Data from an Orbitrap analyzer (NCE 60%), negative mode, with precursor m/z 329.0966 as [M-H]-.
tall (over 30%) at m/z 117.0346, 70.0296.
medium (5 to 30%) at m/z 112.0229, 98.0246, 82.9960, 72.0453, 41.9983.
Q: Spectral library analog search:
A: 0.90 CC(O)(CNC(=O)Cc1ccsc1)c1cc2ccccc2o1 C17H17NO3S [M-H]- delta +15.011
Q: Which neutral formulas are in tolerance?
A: C17H18N2O3S (+0.2 ppm), C9H20ClFN6O2S (-0.7 ppm), C16H20ClFO4 (+1.4 ppm), C11H24Cl2N4OS (-2.8 ppm), C14H25ClF2S2 (-4.7 ppm); 38 CHNOPSFCl formulas within 5 ppm
Q: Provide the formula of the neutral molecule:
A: C17H18N2O3S
Q: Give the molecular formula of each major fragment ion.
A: 117.0346 C8H5O-, 98.0246 C4H4NO2-, 72.0453 C3H6NO-, 70.0296 C3H4NO-, 41.9983 CNO-
Q: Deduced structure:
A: CC(O)(CNC(=O)NCc1cccs1)c1cc2ccccc2o1
